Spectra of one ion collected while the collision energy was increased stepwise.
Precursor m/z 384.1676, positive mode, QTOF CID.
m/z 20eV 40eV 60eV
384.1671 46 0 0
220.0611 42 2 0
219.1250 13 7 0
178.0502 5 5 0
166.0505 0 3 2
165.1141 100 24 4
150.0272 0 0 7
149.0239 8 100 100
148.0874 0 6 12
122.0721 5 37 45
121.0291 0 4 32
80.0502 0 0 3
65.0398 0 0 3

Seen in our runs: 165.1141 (C8H13N4+) tops the low-energy scan, 149.0239 (C8H5O3+) tops the high-energy scan.
{"adduct": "[M+H]+", "fragments": "219.1250 C11H15N4O+; 165.1141 C8H13N4+; 149.0239 C8H5O3+; 148.0874 C8H10N3+; 122.0721 C6H8N3+; 121.0291 C7H5O2+", "formula": "C19H21N5O4", "smiles": "O=C(O)c1cccc(C(=O)NCCC(=O)N2CCN(c3ncccn3)CC2)c1", "name": "3-({3-oxo-3-[4-(pyrimidin-2-yl)piperazin-1-yl]propyl}carbamoyl)benzoic acid"}
